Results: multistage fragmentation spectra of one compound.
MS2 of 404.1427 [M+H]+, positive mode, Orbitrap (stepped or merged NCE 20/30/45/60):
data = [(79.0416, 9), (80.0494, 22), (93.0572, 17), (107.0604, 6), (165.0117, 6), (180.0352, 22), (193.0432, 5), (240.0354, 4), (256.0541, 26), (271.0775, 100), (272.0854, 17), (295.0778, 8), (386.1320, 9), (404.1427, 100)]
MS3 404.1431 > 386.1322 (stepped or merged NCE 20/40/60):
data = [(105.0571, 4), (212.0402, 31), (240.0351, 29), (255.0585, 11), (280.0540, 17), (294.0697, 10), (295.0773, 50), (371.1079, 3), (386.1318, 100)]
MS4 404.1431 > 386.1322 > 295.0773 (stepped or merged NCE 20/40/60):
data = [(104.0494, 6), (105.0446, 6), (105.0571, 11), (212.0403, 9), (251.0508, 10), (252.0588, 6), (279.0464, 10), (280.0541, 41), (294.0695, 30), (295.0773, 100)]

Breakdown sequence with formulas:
C23H22N3O2S+ -(H2O)-> C23H20N3OS+ -(C7H7)-> C16H13N3OS+
1. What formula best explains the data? C23H21N3O2S
2. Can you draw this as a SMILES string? COc1ccc2nc(N(Cc3ccncc3)C(=O)CCc3ccccc3)sc2c1
